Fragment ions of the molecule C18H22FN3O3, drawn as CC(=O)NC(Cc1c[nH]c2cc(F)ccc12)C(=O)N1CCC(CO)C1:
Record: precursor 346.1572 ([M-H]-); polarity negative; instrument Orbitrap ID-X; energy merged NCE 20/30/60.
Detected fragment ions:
346.1572  100
199.1086  88
169.0986  5
164.0718  9
127.0871  9
115.0509  42
100.0400  14
98.0244  84
97.0402  12
73.0402  50
41.9981  10
